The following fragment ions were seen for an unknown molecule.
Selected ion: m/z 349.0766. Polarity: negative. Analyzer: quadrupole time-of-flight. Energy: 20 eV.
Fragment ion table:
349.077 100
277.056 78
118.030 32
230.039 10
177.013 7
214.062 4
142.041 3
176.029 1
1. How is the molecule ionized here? [M-H]-
2. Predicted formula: C18H14N4O2S
3. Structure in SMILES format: CC(Oc1ccc(C#N)cc1)C(=O)Nc1nc(-c2ccccc2)ns1
4. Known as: 2-(4-cyanophenoxy)-N-(3-phenyl-1,2,4-thiadiazol-5-yl)propanamide
